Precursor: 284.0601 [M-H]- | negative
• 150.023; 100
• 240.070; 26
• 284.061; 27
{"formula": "C12H15NO5S", "precursor_ion": "C12H14NO5S-", "rdbe": "6", "smiles": "Cc1ccc(C(=O)O)cc1S(=O)(=O)N1CCOCC1", "instrument": "Bruker timsTOF Pro 2", "collision_energy": "20 eV", "ccs": "165.1"}
